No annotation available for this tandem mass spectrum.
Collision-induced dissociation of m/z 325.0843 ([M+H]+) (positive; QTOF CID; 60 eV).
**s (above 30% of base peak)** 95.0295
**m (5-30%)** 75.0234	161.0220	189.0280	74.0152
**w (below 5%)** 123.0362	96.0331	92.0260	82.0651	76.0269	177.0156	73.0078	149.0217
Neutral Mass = 324.0755
Precursor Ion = C12H16F3N2O3S+
Fragments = 75.0234 C6H3+; 74.0152 C6H2+
Formula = C12H15F3N2O3S
Smiles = c1cc(S(=O)(=O)N2CCCC(N)C2)ccc1OC(F)(F)F
